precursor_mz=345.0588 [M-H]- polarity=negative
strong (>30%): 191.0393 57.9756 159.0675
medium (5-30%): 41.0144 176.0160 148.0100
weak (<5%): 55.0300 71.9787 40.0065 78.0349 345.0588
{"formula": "C14H14N6OS2", "precursor_ion": "C14H13N6OS2-", "fragments": "191.0393 C8H7N4S-, 176.0160 C7H4N4S-, 159.0675 C8H7N4-", "rdbe": "11", "smiles": "CC(=O)Nc1nc(CSc2nnc(-c3ccncc3)n2C)cs1", "name": "N-[4-({[4-methyl-5-(pyridin-4-yl)-4H-1,2,4-triazol-3-yl]sulfanyl}methyl)-1,3-thiazol-2-yl]acetamide", "instrument": "Orbitrap ID-X, MSn scans merged into one pseudo-MS2", "collision_energy": "NCE 20/30/40/60 merged"}
